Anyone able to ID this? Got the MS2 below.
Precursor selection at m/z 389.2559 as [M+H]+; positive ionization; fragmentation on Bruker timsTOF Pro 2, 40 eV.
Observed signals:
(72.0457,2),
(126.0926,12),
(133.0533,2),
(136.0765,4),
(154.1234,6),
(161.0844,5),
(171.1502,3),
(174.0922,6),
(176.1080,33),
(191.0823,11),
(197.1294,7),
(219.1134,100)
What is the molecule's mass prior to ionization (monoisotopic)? 388.2474
What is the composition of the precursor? C21H33N4O3+
Major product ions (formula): 219.1134 C12H15N2O2+; 197.1294 C10H17N2O2+; 191.0823 C10H11N2O2+; 176.1080 C11H14NO+; 174.0922 C11H12NO+; 154.1234 C9H16NO+; 136.0765 C8H10NO+; 126.0926 C7H12NO+
Peak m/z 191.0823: C10H11N2O2+
What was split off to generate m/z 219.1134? C9H18N2O
What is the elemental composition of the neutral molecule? C21H32N4O3
How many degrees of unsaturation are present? 8
Which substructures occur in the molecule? amide; methoxy; aniline nitrogen; urea; benzene ring; piperidine; pyrrolidine
Compound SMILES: N1(C(=O)NC2CCN(c3ccccc3OC)C2)CCC(CC(=O)N(C)C)CC1
